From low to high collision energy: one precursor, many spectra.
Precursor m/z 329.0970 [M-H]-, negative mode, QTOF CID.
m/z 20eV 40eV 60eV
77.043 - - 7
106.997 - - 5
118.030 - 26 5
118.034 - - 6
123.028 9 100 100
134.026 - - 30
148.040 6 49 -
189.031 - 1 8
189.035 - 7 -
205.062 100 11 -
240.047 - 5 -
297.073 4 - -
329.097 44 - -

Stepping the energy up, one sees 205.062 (C10H9N2O3-) lose its lead to 123.028 (C7H7S-).
fragments: 205.062 C10H9N2O3-; 148.040 C8H6NO2-; 123.028 C7H7S-; 118.030 C7H4NO-
formula: C17H18N2O3S
smiles: CNC(=O)c1ccc(OC)c(NC(=O)c2sccc2C2CC2)c1
